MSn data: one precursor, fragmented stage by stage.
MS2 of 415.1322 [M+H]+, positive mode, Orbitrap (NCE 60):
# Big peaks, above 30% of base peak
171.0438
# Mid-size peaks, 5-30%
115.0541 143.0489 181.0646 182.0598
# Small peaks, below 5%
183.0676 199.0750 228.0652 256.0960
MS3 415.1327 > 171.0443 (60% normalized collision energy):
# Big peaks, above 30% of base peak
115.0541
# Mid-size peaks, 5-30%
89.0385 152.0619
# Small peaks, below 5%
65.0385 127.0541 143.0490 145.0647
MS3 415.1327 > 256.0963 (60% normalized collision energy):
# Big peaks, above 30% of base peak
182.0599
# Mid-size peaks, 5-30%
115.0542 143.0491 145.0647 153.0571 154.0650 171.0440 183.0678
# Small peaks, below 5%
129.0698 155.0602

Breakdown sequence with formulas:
C21H23N2O5S+ -(C10H16N2O3S)-> C11H7O2+
C21H23N2O5S+ -(C6H9NO2S)-> C15H14NO3+
Q: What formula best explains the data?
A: C21H22N2O5S
Q: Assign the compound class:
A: Carboxylic acids and derivatives / Amino acids, peptides, and analogues
Q: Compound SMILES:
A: CCOc1ccc2ccccc2c1C(=O)NC1C(=O)N2C1SC(C)(C)C2C(=O)O
Q: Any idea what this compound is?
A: nafcillin
